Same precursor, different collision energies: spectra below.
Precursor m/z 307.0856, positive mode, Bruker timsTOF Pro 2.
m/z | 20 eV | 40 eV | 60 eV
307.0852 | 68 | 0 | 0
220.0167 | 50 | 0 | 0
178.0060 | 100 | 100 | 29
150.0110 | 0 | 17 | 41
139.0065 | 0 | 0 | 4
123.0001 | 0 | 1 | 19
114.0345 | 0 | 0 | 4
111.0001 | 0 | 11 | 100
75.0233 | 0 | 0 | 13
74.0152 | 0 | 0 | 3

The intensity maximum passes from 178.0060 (C9H5ClNO+) at low energy to 111.0001 (C6H4Cl+) at high energy.
Ionized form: [M+H]+. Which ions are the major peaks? 220.0167 C11H7ClNO2+, 178.0060 C9H5ClNO+, 150.0110 C8H5ClN+, 111.0001 C6H4Cl+, 75.0233 C6H3+. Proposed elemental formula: C15H15ClN2O3. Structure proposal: Cc1onc(-c2cccc(Cl)c2)c1C(=O)N1CC(C)(O)C1.
